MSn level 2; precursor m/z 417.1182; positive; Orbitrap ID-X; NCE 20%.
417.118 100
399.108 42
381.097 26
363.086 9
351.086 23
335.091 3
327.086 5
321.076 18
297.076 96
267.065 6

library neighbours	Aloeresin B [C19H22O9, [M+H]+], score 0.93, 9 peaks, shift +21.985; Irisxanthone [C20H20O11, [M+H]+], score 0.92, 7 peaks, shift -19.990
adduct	[M+H]+
neutral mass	416.1107
candidate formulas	C21H20O9 (+0.5 ppm), C11H18F2N6O9 (+1.4 ppm), C10H23ClF2N4O9 (-3.0 ppm), C15H21F4N2O5P (-3.6 ppm), C16H30Cl2N2O2S2 (-4.0 ppm); 119 CHNOPSFCl formulas within 5 ppm
formula	C21H20O9
fragments	399.108 C21H19O8+; 381.097 C21H17O7+; 297.076 C17H13O5+
rdbe	12
class	Isoflavonoid C-glycosides
groups	phenol, alcohol, benzene ring
smiles	c1cc2c(=O)c(-c3ccc(O)cc3)coc2c(C2OC(CO)C(O)C(O)C2O)c1O
name	Puerarin
